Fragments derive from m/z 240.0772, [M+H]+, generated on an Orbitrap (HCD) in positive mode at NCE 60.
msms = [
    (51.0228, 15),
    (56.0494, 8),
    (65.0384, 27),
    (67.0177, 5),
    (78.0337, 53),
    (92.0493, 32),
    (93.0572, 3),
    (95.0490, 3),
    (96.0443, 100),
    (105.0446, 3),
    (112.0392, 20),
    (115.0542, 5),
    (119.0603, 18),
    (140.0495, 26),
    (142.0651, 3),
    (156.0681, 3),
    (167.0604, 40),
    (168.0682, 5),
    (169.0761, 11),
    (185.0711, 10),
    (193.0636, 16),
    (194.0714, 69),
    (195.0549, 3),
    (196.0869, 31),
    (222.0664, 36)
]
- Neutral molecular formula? C13H9N3O2
- Any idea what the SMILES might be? O=C(O)c1cccnc1-n1cnc2ccccc21
- State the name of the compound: 2-(1H-benzimidazol-1-yl)nicotinic acid
